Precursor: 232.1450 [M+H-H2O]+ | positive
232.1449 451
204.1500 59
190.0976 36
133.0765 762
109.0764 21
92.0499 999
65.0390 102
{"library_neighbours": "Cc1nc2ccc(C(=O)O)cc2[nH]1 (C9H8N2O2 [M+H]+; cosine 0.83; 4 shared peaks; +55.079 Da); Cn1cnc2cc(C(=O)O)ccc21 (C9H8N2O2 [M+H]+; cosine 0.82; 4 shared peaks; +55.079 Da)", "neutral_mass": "249.1477", "formula": "C13H19N3O2", "precursor_ion": "C13H18N3O+", "smiles": "C(NC(C)=O)(C(=O)Nc1cccc(C)n1)C(C)C", "instrument": "Bruker timsTOF Pro 2", "collision_energy": "stepped 20/40/60 eV", "ccs": "151.9"}
